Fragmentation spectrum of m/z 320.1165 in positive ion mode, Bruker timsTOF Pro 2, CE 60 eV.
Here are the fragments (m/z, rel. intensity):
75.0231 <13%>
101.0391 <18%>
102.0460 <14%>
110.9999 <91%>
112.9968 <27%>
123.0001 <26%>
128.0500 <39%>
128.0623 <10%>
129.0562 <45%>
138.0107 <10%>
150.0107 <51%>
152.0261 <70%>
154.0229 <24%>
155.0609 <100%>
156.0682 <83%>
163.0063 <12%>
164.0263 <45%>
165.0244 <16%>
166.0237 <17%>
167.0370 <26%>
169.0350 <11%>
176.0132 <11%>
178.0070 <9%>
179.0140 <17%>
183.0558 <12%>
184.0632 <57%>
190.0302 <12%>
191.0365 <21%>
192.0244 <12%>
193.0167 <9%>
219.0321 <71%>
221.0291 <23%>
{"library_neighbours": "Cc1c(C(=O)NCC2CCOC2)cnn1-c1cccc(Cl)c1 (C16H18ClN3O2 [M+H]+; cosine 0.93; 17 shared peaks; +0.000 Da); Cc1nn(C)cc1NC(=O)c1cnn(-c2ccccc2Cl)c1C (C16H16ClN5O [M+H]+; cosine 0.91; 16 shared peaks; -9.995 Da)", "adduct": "[M+H]+", "neutral_mass": "319.1088", "formula": "C16H18ClN3O2", "precursor_ion": "C16H19ClN3O2+", "smiles": "Cc1c(C(=O)N2CCOCC2C)cnn1-c1ccc(Cl)cc1"}
